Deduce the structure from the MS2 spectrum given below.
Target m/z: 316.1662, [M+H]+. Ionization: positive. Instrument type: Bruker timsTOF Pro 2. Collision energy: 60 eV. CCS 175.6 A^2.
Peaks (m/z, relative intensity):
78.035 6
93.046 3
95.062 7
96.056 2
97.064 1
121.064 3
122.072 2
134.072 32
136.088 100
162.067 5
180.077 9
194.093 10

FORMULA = C17H21N3O3
SMILES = CCc1ccccc1OCc1nnc2n1CCC(C(=O)OC)C2
